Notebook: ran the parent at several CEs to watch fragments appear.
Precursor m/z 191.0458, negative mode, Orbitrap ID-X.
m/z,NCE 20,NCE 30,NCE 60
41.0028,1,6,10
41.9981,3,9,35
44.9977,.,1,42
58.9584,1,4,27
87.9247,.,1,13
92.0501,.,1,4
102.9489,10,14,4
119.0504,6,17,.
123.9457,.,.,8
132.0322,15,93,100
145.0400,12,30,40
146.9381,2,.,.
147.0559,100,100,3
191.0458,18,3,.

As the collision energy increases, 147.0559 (C8H7N2O-) gives way to 132.0322 (C7H4N2O-) as the dominant ion.
Adduct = [M-H]-
Fragments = 147.0559 C8H7N2O-; 145.0400 C8H5N2O-; 132.0322 C7H4N2O-; 44.9977 CHO2-; 41.9981 CNO-; 41.0028 C2HO-
Formula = C9H8N2O3
Smiles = c12ccccc1[nH]n(CC(=O)O)c2=O
